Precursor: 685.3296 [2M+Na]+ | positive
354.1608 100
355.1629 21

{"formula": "C18H22FN3O2", "instrument": "Bruker timsTOF Pro 2", "collision_energy": "stepped 20/40/60 eV", "ccs": "272.7"}
